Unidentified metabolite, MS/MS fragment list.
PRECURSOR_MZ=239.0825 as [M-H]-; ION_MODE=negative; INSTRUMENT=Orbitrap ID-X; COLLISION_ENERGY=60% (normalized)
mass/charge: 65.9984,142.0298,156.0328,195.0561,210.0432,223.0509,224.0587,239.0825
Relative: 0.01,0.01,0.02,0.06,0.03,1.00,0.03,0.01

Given [M-H]-, one obtains M = 239.0825 + 1.0073 = 240.0898 Da.
5 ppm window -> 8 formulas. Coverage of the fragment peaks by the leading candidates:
C14H12N2O2 -0.4 ppm, 100%
C6H14ClFN6O -1.6 ppm, 97%
C11H16ClF3 +2.1 ppm, 85%
Best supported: C14H12N2O2, mass error -0.4 ppm, RDBE 10.
Going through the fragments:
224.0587 C13H8N2O2-, loss of a methyl radical (CH3)
223.0509 C13H7N2O2-, loss of CH4
195.0561 C12H7N2O-, loss of C2H4O
Answer: C14H12N2O2, CC(C)c1nc2c([nH]1)C(=O)C(=O)c1ccccc1-2
